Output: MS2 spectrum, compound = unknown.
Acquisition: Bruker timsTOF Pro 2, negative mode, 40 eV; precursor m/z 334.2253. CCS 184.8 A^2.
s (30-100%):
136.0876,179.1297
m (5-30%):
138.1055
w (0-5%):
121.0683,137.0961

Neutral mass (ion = [M-H]-): 334.2253 + 1.0073 = 335.2326 Da.
11 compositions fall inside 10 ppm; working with C17H29N5O2 (+1.3 ppm; RDBE 6).
Fragments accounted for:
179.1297 C9H15N4-, loss of C8H13NO2
138.1055 C7H12N3-, loss of C10H16N2O2
136.0876 C7H10N3-, loss of C10H18N2O2
Assigned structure CC(C)c1nnc2n1CCN(C(=O)NCC1CC(C)(C)CO1)C2C; molecular formula C17H29N5O2.
